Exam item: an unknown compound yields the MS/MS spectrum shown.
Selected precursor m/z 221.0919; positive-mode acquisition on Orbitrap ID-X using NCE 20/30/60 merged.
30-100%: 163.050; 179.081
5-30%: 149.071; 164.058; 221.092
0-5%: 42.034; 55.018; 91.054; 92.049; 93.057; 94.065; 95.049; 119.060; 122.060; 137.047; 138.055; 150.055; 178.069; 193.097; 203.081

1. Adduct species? [M+H]+
2. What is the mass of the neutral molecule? 220.0848
3. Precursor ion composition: C11H13N2O3+
4. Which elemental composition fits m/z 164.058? C8H8N2O2+
5. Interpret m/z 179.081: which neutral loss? C2H2O
6. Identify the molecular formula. C11H12N2O3
7. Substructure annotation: carboxylic acid; lactam; aniline nitrogen; benzene ring
8. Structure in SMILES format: N1C(=O)CCN(C)c2ccc(C(=O)O)cc21
